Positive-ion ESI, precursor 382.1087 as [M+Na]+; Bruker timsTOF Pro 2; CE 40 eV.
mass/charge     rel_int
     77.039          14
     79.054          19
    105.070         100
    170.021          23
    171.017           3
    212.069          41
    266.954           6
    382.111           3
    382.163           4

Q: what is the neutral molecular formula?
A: C19H21NO4S
Q: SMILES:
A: Cc1ccccc1CS(=O)(=O)N1CCCC1c1ccc2c(c1)OCO2
